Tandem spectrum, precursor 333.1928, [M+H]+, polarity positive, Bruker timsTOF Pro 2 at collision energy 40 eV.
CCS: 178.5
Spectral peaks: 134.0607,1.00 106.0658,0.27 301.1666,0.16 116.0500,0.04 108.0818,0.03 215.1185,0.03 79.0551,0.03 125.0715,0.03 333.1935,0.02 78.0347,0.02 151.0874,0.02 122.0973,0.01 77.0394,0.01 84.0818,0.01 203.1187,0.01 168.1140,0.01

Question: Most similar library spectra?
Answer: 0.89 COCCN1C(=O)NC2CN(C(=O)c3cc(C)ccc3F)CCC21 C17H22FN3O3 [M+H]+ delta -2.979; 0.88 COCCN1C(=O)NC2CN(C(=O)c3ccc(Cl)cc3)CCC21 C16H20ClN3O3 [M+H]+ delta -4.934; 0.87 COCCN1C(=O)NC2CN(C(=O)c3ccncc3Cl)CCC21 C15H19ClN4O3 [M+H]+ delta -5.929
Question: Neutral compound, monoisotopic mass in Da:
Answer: 332.1848
Question: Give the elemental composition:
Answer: C17H24N4O3
Question: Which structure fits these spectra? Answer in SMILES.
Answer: CCc1cnccc1C(=O)N1CCC2C(C1)NC(=O)N2CCOC
Question: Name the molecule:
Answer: (3aR,7aS)-5-(3-ethylpyridine-4-carbonyl)-1-(2-methoxyethyl)-octahydro-1H-imidazo[4,5-c]pyridin-2-one
